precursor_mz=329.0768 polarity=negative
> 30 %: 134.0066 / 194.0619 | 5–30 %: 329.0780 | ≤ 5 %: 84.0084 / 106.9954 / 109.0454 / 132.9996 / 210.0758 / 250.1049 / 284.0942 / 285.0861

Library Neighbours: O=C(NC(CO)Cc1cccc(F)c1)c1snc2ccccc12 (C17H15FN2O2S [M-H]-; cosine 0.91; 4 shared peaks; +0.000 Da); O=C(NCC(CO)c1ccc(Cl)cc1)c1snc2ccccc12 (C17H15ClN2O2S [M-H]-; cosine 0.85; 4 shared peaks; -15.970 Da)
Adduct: [M-H]-
Candidate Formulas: C17H12F6 (-0.7 ppm), C17H15FN2O2S (+0.8 ppm), C17H10N6O2 (-7.4 ppm), C14H19O7P (-8.4 ppm); 81 CHNOPSFCl formulas within 10 ppm
Formula: C17H15FN2O2S
Smiles: O=C(NC(CO)Cc1ccc(F)cc1)c1snc2ccccc12
Instrument: Bruker timsTOF Pro 2
Collision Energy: 20/40/60 eV combined
Ccs: 196.2
